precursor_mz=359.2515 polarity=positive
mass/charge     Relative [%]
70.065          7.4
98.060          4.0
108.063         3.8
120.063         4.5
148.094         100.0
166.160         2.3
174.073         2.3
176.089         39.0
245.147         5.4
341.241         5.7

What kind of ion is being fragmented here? [M+H]+
Molecular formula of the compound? C19H32F2N2O2
NEUTRAL_LOSSES: H2O (water) to 341.241
Anything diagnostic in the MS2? 70.065 = pyrrolinium (proline/pyrrolidine immonium)
Putative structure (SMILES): CC1(O)CCCCC1C1CCCN1C(=O)C1CCCN(CC(F)F)C1
Which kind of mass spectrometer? Bruker timsTOF Pro 2
Collision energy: 40 eV
CCS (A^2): 184.3
